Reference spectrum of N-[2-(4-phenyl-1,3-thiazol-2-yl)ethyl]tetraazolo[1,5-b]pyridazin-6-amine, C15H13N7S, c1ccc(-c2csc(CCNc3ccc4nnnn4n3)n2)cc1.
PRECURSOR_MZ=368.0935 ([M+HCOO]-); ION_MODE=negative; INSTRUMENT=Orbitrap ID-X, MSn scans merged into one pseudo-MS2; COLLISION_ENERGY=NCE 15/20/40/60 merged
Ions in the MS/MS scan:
- > 30 %: 78.0222 174.0382 [C10H8NS-] 322.0876 [C15H12N7S-]
- 5–30 %: 57.9756 70.9960 117.0459 133.0118 135.0426 [C4H3N6-] 173.0304 [C10H7NS-] 186.0382 [C11H8NS-]
- ≤ 5 %: 79.0302 142.0662
